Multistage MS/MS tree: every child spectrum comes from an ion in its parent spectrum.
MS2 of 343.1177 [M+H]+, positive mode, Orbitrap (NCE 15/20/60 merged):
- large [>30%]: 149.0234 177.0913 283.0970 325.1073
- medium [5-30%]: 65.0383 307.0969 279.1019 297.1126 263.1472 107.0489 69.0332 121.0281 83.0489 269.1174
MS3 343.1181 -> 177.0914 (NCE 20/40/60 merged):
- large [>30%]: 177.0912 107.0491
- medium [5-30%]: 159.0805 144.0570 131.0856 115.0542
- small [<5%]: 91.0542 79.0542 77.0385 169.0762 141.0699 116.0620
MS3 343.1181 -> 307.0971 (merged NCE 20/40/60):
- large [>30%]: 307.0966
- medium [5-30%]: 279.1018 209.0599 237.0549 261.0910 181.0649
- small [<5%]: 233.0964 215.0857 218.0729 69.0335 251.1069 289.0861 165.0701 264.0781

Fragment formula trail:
C19H19O6+ -(C8H6O4)-> C11H13O2+
C19H19O6+ -(H4O2)-> C19H15O4+
Provide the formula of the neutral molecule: C19H18O6. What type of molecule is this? Benzenoids > Tetralins. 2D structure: CC1CC(=O)C2=C(C1)C1OC1C1(O)C2C(=O)c2cccc(O)c2C1O. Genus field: Streptomyces.
